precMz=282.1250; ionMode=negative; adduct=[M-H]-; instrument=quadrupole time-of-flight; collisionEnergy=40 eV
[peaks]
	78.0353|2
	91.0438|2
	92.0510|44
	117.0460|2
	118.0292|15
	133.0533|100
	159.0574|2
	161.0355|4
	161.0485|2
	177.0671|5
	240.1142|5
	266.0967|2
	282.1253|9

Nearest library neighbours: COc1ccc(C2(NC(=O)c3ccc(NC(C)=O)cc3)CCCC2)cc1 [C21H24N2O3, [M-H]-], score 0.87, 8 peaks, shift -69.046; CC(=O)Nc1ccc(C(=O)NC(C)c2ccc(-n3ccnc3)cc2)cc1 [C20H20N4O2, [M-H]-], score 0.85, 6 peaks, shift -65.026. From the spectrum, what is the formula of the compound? C16H17N3O2. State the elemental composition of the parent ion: C16H16N3O2-. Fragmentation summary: 240.1142 C14H14N3O-, 177.0671 C9H9N2O2-, 133.0533 C8H7NO-, 118.0292 C7H4NO-, 92.0510 C6H6N-. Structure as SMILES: CC(=O)Nc1ccc(C(=O)NC(C)c2ccncc2)cc1.
